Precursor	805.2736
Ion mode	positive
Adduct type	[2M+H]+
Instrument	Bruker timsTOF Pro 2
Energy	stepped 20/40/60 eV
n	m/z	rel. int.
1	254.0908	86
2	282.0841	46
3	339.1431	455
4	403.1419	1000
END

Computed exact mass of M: 402.1337
What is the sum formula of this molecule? C17H21F3N4O2S
